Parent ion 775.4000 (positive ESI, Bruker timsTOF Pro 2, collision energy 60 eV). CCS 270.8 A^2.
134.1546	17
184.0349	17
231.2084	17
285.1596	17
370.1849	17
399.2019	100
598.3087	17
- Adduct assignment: [2M+Na]+
- Which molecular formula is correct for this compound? C18H28N6OS
- Elemental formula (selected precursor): C36H56N12NaO2S2+
- Proposed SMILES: CC(C)NC(=O)c1cnn2c1CC(CNc1nc(C(C)(C)C)ns1)CC2
